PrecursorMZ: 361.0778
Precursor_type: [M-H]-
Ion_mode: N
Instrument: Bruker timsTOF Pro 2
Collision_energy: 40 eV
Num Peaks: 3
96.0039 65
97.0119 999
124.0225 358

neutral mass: 362.0856
candidate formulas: C14H18O11 (+0.5 ppm), C12H20F2O8S (+1.1 ppm), C18H19ClN2O2S (-1.4 ppm), C17H8F2N8 (+3.0 ppm), C16H12F2N4O4 (+6.7 ppm); 130 CHNOPSFCl formulas within 10 ppm
formula: C18H19ClN2O2S
precursor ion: C18H18ClN2O2S-
rdbe: 10
smiles: O=C(NC1(c2ccc(Cl)cc2)CCOCC1)c1scnc1C1CC1
